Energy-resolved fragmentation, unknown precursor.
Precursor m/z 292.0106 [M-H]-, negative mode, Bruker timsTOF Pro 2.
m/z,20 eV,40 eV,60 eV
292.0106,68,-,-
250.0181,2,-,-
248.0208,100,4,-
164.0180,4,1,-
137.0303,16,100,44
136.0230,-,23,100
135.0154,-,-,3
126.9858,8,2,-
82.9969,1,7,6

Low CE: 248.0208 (C12H10NOS2-) most intense. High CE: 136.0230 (C7H6NS-) most intense.
Question: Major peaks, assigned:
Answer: 248.0208 C12H10NOS2-; 137.0303 C7H7NS-; 136.0230 C7H6NS-
Question: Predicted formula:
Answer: C13H11NO3S2
Question: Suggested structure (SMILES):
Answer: O=C(Nc1sc2c(c1C(=O)O)CCC2)c1ccsc1
